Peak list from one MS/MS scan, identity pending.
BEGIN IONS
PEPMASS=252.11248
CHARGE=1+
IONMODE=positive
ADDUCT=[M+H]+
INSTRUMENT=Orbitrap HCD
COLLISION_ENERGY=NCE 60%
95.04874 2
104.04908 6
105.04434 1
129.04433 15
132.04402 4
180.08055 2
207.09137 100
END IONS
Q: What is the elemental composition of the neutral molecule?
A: C15H13N3O
Q: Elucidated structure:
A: NC1N=C(c2ccccc2)c2ccccc2NC1=O
